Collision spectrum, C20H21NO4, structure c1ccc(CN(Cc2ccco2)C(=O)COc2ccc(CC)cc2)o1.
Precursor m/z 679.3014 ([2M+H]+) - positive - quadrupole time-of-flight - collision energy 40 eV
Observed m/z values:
Ion m/z	INTENSITY	label
340.154	100
81.033	80	C5H5O+
192.101	14
272.130	12	C16H18NO3+
230.120	9	C14H16NO2+
Ion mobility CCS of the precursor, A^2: 258.7
